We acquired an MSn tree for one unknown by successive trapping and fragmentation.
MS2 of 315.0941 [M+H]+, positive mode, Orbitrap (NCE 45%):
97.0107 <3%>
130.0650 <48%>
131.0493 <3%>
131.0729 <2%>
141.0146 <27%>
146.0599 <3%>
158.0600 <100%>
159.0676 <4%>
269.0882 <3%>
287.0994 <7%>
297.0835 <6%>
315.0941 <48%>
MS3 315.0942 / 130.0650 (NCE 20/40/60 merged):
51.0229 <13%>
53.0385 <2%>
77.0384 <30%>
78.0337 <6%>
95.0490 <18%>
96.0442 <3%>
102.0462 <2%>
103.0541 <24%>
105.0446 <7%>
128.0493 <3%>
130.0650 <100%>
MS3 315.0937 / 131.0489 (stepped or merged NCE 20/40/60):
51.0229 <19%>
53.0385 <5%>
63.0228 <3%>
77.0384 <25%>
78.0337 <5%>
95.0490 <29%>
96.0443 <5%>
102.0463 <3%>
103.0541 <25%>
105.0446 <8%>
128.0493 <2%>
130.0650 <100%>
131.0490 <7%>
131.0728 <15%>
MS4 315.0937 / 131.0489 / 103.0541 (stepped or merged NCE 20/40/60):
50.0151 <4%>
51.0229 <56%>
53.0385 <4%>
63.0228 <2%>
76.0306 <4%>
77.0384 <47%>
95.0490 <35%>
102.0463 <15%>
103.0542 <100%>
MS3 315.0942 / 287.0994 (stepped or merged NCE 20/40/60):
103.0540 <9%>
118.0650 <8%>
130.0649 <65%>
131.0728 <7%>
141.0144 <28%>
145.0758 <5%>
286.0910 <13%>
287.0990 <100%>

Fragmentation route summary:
C17H13F2N2O2+, minus C8H5F2NO2 gives C9H8N+
C17H13F2N2O2+, minus CO gives C16H13F2N2O+
formula	C17H12F2N2O2
smiles	O=C(NCc1ccc(-c2ccoc2)nc1)c1c(F)cccc1F
